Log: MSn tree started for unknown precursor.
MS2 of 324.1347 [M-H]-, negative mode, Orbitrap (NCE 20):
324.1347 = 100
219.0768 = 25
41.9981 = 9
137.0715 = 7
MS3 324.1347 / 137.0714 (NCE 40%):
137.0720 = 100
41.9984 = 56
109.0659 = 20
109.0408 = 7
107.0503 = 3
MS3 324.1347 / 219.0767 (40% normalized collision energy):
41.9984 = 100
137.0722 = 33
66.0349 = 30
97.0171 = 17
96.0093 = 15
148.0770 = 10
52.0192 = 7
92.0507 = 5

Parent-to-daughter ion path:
C18H18N3O3-, minus C11H9NO2 gives C7H9N2O-
C18H18N3O3-, minus C7H7N gives C11H11N2O3-
Q: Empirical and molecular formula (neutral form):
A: C18H19N3O3
Q: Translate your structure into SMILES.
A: O=C(Nc1onc2c1CCCC2)C1CC(=O)N(c2ccccc2)C1
